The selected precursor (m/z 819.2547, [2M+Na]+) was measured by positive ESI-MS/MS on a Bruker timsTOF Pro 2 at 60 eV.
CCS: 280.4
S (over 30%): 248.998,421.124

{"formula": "C18H26N2O4S2", "fragments": "248.998 C5H10N2NaO4S2+", "smiles": "C1CCCCC12CN(S(=O)(=O)N1CCS(=O)(=O)CC1)C2c1ccccc1"}
